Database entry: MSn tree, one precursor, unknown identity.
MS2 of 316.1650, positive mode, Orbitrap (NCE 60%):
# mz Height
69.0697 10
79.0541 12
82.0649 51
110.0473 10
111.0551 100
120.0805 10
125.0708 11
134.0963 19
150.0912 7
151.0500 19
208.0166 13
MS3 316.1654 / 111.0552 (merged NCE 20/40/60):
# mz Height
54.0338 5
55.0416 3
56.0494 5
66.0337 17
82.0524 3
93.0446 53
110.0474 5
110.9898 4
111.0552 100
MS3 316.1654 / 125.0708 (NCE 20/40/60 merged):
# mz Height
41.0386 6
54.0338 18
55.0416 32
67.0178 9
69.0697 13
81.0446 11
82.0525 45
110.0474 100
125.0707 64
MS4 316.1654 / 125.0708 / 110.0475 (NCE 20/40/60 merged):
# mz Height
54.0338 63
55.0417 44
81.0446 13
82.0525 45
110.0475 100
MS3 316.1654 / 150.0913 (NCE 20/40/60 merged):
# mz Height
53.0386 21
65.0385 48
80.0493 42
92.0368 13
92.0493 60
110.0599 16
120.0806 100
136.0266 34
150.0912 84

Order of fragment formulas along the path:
C17H22N3O3+, minus C12H15NO2 gives C5H7N2O+
C17H22N3O3+, minus C11H13NO2 gives C6H9N2O+, minus CH3 gives C5H6N2O+
C17H22N3O3+, minus C8H10N2O2 gives C9H12NO+
Adduct: [M+H]+
Formula: C17H21N3O3
Smiles: COc1ncccc1NC(=O)CC1(n2cccc2)CCOCC1
Name: EiM08-38832
